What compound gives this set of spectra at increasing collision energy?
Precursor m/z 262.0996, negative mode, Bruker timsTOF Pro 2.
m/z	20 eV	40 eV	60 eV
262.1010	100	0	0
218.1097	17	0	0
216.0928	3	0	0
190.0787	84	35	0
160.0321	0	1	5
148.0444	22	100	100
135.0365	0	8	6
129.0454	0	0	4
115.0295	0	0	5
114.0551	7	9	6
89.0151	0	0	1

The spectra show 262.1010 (C13H13FN3O2-) as the strongest signal at low energy, with 148.0444 (C8H5FN2-) taking its place at high energy.
- PRECURSOR_TYPE: [M-H]-
- Peak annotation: 218.1097 C12H13FN3-; 190.0787 C10H9FN3-; 148.0444 C8H5FN2-
- Which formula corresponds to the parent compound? C13H14FN3O2
- Connectivity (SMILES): O=C(O)C1CCCN1Cc1nc2c(F)cccc2[nH]1
